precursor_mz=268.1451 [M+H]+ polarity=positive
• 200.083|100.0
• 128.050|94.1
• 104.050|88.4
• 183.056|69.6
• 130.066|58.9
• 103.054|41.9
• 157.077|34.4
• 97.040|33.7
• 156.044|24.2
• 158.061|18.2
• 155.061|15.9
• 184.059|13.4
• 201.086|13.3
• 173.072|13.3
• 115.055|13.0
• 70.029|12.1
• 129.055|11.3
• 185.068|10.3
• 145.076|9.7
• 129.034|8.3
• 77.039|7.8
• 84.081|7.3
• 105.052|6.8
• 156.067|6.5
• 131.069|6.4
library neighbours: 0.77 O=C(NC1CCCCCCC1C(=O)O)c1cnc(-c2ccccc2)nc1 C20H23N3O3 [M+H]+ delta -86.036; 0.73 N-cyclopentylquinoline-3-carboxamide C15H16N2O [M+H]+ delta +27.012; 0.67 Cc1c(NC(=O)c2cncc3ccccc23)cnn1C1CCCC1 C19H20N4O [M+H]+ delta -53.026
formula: C16H17N3O
fragments: 200.083 C11H10N3O+; 183.056 C11H7N2O+; 173.072 C10H9N2O+; 157.077 C10H9N2+; 155.061 C10H7N2+; 84.081 C5H10N+; 77.039 C6H5+; 70.029 C3H4NO+
diagnostic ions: 77.039 = phenyl
groups: amide, benzene ring, pyrimidine
smiles: CC(NC(=O)c1cncnc1-c1ccccc1)C1CC1
instrument: Bruker timsTOF Pro 2
collision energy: 40 eV
ccs: 164.3
